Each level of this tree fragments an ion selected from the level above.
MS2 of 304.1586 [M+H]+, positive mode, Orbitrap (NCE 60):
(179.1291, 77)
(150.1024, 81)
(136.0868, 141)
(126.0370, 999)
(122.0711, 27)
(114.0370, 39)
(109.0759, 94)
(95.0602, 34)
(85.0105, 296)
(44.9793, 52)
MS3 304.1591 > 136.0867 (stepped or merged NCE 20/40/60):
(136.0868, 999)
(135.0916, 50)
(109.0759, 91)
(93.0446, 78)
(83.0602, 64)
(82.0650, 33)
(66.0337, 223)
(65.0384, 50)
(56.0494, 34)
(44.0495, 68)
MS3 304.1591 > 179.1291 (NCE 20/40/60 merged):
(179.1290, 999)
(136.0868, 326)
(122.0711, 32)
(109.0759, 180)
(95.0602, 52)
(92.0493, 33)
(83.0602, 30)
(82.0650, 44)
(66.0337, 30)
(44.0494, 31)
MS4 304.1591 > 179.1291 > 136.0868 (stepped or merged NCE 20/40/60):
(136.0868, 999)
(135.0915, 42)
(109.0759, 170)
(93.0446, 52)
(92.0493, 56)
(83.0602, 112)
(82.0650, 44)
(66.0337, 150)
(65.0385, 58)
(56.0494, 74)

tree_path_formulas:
C15H22N5S+ -(C8H12N2S)-> C7H10N3+
C15H22N5S+ -(C6H7NS)-> C9H15N4+ -(C2H5N)-> C7H10N3+
Write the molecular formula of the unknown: C15H21N5S
Best-matching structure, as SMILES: c1(CN2CCN(c3ncncc3C)CC2)sc(C)nc1C
